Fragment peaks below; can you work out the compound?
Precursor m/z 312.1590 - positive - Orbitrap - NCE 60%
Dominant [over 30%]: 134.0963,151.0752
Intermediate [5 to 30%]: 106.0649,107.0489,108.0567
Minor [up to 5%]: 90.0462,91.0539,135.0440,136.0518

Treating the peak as [M+H]+ leaves a neutral of 312.1590 - 1.0073 = 311.1517 Da.
15 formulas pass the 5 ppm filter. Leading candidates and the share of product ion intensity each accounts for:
C19H21NO3 -1.3 ppm, 100%
C13H22N5O2P +2.0 ppm, 100%
C12H18FN7O2 +3.6 ppm, 100%
Candidate C19H21NO3 preferred (-1.3 ppm, RDBE 10); candidates such as C13H22N5O2P achieve the same coverage only with more heteroatom kinds.
Product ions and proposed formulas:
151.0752 C9H11O2+, loss of C10H11NO
136.0518 C8H8O2+, loss of C11H14NO
134.0963 C9H12N+, loss of C10H10O3
108.0567 C7H8O+, loss of C12H14NO2
107.0489 C7H7O+, loss of C12H15NO2; hydroxybenzyl
106.0649 C7H8N+, loss of C12H14O3
91.0539 C7H7+, loss of C12H15NO3; benzyl/tropylium
Substructure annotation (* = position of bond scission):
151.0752 *Cc1ccc(OC)c(OC)c1
136.0518 *c1ccc(OC)c(OC)c1
134.0963 *Nc1ccc2c(c1)CCC2
Candidate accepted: COc1ccc(CC(=O)Nc2ccc3c(c2)CCC3)cc1OC, C19H21NO3.
